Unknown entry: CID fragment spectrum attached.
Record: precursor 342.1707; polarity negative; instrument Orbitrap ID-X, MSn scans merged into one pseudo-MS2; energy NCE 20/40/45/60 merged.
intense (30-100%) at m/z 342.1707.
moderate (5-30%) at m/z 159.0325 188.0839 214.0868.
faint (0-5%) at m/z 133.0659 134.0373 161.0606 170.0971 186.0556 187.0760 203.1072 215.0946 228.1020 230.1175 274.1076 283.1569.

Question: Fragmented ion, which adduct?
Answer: [M-H]-
Question: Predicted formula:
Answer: C20H25NO4
Question: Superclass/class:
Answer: Phenol ethers / Anisoles
Question: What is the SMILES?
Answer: COc1ccc(C2(C#N)CCC(C(=O)O)CC2)cc1OC1CCCC1
Question: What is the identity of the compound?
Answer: Cilomilast
